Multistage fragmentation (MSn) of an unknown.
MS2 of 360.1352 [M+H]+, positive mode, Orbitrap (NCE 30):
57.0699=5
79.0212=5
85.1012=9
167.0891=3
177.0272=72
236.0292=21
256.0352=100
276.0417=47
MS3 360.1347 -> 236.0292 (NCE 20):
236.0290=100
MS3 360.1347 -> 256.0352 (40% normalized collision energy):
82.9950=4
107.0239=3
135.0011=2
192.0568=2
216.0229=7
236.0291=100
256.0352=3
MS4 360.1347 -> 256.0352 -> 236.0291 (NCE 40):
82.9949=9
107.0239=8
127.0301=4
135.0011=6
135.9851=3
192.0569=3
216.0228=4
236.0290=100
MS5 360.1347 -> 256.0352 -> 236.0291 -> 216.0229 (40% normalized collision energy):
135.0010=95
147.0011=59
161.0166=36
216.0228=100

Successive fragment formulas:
C16H21F3N3OS+ -(C6H14F2)-> C10H7FN3OS+
C16H21F3N3OS+ -(C6H13F)-> C10H8F2N3OS+ -(FH)-> C10H7FN3OS+ -(FH)-> C10H6N3OS+
Q: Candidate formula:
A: C16H20F3N3OS
Q: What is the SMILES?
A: CC(C)CC(C)c1sccc1NC(=O)c1cn(C)nc1C(F)(F)F
Q: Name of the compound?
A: Penthiopyrad
